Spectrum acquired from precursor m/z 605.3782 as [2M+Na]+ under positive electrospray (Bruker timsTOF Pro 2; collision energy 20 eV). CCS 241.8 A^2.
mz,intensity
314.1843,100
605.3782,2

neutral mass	291.1947
formula	C16H25N3O2
